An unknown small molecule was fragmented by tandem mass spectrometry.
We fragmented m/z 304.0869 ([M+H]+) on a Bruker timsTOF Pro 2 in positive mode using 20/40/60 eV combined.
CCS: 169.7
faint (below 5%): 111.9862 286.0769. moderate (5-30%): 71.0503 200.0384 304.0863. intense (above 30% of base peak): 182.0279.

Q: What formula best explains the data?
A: C13H13N5O2S
Q: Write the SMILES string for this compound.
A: Cn1cc(C#N)c(NC(=O)c2csc(C3CCCO3)n2)n1
